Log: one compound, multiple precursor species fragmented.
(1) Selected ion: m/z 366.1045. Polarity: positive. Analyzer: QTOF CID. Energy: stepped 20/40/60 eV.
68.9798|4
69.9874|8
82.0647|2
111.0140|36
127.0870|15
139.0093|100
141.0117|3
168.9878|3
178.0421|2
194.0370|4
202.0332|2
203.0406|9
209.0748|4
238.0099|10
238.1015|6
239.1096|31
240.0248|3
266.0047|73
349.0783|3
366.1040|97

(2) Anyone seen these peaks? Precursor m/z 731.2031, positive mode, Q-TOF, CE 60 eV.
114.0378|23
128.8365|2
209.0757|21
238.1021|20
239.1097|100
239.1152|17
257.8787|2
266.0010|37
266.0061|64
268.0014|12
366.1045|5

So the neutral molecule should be 365.0972 from 366.1045 as [M+H]+, 365.0979 from 731.2031 as [2M+H]+.
Predicted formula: C17H20ClN3O2S
Interpreted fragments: from the [M+H]+ precursor, 266.0047 C12H9ClNO2S+; 238.1015 C11H16N3OS+; 238.0099 C11H9ClNOS+; 127.0870 C6H11N2O+; 111.0140 C5H5NS+
Structure, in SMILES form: c1(C)nc(COc2ccc(Cl)cc2)sc1C(=O)N1CCC(CN)C1
